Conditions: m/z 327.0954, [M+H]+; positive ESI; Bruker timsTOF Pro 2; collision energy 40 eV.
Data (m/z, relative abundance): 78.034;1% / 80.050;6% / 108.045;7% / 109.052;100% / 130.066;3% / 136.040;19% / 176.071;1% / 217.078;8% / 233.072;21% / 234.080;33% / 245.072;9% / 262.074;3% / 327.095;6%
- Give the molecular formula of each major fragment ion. 245.072 C13H10FN2O2+; 234.080 C12H11FN2O2+; 233.072 C12H10FN2O2+; 136.040 C7H6NO2+; 109.052 C6H7NO+
- Neutral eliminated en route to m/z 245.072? C2H4F2O
- Provide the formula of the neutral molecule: C15H13F3N2O3
- How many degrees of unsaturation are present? 9
- Substructures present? amide, benzene ring, pyridine, aryl fluoride
- Structure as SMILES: Cn1ccc(C(=O)Nc2ccc(F)cc2OCC(F)F)cc1=O
